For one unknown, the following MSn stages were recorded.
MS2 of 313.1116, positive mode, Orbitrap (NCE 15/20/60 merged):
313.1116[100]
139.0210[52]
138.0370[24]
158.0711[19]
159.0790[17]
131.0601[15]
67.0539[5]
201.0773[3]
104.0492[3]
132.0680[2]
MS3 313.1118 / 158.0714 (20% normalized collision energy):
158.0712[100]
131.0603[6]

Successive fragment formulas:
C16H17N4OS+, minus C7H9NOS gives C9H8N3+
Q: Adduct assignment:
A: [M+H]+
Q: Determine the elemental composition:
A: C16H16N4OS
Q: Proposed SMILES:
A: c1(C)cc(C(=O)NCc2ccc(-n3ccnc3)nc2)sc1C
